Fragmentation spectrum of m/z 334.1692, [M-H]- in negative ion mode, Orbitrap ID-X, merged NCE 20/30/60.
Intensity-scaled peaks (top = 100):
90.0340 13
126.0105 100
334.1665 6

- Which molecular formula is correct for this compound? C18H26ClN3O
- Can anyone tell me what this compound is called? 1-(2-Chlorophenyl)-3-((1-cyclopentylpiperidin-4-yl)methyl)urea
- Proposed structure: O=C(NCC1CCN(C2CCCC2)CC1)Nc1ccccc1Cl
